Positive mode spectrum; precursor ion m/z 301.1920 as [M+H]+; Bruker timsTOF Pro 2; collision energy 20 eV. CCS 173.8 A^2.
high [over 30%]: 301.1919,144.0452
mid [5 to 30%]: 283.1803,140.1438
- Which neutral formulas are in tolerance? C16H29O3P (-2.4 ppm), C18H24N2O2 (+3.1 ppm), C15H28ClF3 (+5.2 ppm); 18 CHNOPSFCl formulas within 10 ppm
- Best-fit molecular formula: C18H24N2O2
- Connectivity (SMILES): CC(C)CC1(CO)CCCN1C(=O)c1ccc2cc[nH]c2c1
